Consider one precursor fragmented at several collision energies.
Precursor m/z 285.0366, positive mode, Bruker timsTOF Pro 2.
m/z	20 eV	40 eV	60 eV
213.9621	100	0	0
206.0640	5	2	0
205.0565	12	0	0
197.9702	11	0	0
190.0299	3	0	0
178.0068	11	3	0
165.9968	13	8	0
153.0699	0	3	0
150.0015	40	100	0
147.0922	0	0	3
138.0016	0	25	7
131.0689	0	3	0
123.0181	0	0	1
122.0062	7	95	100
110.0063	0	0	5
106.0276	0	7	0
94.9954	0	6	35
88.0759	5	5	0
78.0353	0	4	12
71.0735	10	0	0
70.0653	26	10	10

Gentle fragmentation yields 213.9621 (C7H4NO3S2+) as the main ion, while stronger fragmentation makes 122.0062 (C6H4NS+) the main ion.
{"adduct": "[M+H]+", "formula": "C11H12N2O3S2", "smiles": "CC1(NS(=O)(=O)c2ccc3[nH]c(=O)sc3c2)CC1"}
